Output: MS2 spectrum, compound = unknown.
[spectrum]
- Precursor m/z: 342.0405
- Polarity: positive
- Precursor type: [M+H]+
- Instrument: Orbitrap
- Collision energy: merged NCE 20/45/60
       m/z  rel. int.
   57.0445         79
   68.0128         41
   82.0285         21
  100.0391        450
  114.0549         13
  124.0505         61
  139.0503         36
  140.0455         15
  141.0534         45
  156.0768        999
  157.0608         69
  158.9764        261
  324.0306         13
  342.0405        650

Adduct [M+H]+ -> M = 342.0405 - 1.0073 = 341.0332 Da
Accurate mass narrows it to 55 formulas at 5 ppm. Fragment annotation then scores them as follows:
C13H13ClN3O4P 0.0 ppm, 100%
C14H13Cl2N3O3 -0.5 ppm, 100%
C9H12FN3O8S +0.9 ppm, 100%
Result: C14H13Cl2N3O3 (-0.5 ppm, RDBE 9). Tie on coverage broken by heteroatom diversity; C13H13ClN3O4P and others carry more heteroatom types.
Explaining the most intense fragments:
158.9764 C7H5Cl2+, loss of C7H9N3O3
156.0768 C6H10N3O2+, loss of C8H4Cl2O
141.0534 C5H7N3O2+, loss of C9H7Cl2O
139.0503 C6H7N2O2+, loss of C8H7Cl2NO
124.0505 C5H6N3O+, loss of C9H8Cl2O2
Bond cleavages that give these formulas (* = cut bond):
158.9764 *Cc1c(Cl)cccc1Cl
156.0768 *Nc1nc(OC)cc(OC)n1
139.0503 *c1nc(OC)cc(OC)n1
Identified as COc1cc(OC)nc(NC(=O)Cc2c(Cl)cccc2Cl)n1 (molecular formula C14H13Cl2N3O3).
